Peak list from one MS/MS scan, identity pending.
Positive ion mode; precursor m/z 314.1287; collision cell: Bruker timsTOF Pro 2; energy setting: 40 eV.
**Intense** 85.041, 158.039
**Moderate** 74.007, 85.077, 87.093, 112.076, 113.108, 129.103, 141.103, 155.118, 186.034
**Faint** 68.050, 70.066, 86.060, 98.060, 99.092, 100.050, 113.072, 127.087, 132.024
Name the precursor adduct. [M+H]+. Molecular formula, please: C12H19N5O3S. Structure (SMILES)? CC(=O)N1CCN(C(=O)C(C)Sc2n[nH]c(=O)n2C)CC1. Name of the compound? 3-{[1-(4-acetylpiperazin-1-yl)-1-oxopropan-2-yl]sulfanyl}-4-methyl-4,5-dihydro-1H-1,2,4-triazol-5-one.
